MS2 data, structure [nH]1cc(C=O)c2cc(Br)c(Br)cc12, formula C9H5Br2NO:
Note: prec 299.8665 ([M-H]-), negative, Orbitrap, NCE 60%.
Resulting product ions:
78.918:100 142.029:5 219.939:11 220.947:7 299.866:9
